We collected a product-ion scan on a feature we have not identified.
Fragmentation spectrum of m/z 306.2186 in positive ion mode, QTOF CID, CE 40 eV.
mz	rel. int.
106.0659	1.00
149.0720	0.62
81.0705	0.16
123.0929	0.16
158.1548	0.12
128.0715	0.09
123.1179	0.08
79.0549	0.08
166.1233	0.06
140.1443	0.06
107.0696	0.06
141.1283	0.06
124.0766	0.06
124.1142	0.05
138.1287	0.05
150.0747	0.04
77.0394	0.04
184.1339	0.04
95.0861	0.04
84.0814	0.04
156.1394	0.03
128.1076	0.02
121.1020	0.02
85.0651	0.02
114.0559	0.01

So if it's [M+H]+, the molecule itself is 306.2186 - 1.0073 = 305.2113 Da.
Searched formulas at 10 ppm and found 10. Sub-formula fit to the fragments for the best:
C17H27N3O2 +3.3 ppm, 97%
C10H24FN9O +8.3 ppm, 36%
C22H27N -9.9 ppm, 52%
Flag: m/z 149.0720 has no C22H27N-derived formula; C17H27N3O2 gives C8H9N2O+.
The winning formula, C17H27N3O2, shows a +3.3 ppm deviation and RDBE 6.
Working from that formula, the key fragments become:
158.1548 C9H20NO+, loss of C8H8N2O
149.0720 C8H9N2O+, loss of C9H19NO
123.0929 C7H11N2+, loss of C10H17NO2
106.0659 C7H8N+, loss of C10H20N2O2
81.0705 C6H9+, loss of C11H19N3O2
Substructures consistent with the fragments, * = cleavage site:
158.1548 *N1CCCC1(CO)CC(C)C
149.0720 *C(=O)NCc1cccc(C)n1
123.0929 *NCc1cccc(C)n1
106.0659 *Cc1cccc(C)n1
Everything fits Cc1cccc(CNC(=O)N2CCCC2(CO)CC(C)C)n1, a C17H27N3O2 molecule.
